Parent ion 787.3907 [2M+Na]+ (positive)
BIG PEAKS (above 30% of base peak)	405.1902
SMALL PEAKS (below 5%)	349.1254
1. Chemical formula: C21H26N4O3
2. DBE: 11
3. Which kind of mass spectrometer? Bruker timsTOF Pro 2
4. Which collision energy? stepped 20/40/60 eV
5. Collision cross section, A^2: 271.6
